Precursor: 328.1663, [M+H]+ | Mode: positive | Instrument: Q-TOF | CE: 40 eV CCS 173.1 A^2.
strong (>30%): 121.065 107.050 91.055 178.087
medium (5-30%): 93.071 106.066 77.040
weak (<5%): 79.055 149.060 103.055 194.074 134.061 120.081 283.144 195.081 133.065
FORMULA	C18H21N3O3
SMILES	CNC(=O)COc1cccc(CNC(C(N)=O)c2ccccc2)c1
NAME	2-[3-({[carbamoyl(phenyl)methyl]amino}methyl)phenoxy]-N-methylacetamide
